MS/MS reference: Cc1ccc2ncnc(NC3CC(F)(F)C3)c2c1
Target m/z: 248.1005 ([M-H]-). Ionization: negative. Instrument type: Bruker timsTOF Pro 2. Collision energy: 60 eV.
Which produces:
208.0849/3
207.0813/4
206.0727/6
192.0572/7 <C12H6N3->
182.0725/6 <C11H8N3->
181.0766/7 <C12H9N2->
165.0449/3 <C11H5N2->
158.0725/21 <C9H8N3->
156.0572/9 <C9H6N3->
155.0608/3 <C10H7N2->
140.0259/6 <C8H2N3->
131.0616/100 <C8H7N2->
130.0535/16 <C8H6N2->
Collision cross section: 155.3
